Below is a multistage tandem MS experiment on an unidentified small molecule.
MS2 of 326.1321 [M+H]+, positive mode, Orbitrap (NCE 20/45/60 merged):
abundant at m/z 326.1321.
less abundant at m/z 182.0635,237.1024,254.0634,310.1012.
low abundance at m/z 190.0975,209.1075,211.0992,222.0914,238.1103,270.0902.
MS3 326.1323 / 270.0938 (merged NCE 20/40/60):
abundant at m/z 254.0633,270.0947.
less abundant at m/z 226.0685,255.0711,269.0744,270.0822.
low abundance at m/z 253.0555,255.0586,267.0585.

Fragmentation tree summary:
C18H20N3OS+, minus C2H4N2 gives C16H16NOS+
Question: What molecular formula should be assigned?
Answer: C18H19N3OS
Question: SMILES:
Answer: c1cccc(-c2nc(NC)sc2-c2ncc(C)c(OC)c2C)c1
